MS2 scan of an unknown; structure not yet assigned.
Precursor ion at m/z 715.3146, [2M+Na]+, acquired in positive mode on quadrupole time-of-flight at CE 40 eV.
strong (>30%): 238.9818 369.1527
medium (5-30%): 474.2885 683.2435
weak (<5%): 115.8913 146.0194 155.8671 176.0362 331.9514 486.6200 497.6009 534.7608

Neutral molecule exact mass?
346.1641
What's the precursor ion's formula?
C34H44N8NaO8+
Which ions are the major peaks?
369.1527 C17H22N4NaO4+
Determine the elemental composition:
C17H22N4O4
In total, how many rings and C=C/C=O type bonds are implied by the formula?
9
Which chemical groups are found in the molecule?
amide; morpholine
SMILES:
Cc1cc(CCC(=O)N2CC(C)OC(c3nc(C4CC4)no3)C2)no1
